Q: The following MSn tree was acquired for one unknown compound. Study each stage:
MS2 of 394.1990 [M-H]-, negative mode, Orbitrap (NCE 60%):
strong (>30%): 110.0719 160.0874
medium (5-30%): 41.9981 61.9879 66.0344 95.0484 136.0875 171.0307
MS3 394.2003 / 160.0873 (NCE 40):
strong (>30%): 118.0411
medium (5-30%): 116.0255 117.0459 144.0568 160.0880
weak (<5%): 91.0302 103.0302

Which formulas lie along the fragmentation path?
C20H24N7O2-, minus C11H14N4O2 gives C9H10N3-
Q: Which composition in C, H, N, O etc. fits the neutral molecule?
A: C20H25N7O2
Q: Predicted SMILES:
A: Cc1cc(N2CCCC(NC(=O)c3cnc4c(cnn4C(C)C)c3)C2=O)n(C)n1
